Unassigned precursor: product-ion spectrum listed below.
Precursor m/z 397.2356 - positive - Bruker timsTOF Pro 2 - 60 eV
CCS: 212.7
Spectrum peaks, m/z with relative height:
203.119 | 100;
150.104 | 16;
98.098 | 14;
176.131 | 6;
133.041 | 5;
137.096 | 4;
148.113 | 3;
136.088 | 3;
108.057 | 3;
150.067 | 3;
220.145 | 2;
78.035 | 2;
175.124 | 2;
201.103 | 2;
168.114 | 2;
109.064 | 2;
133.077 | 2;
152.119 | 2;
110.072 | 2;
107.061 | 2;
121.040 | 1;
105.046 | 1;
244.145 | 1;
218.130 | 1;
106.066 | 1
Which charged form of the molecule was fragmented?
[M+H]+
Neutral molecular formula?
C21H28N6O2
Tentative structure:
CC1CCN(c2ccc(C(=O)NC3CCCN(c4ccnn4C)C3=O)cn2)CC1
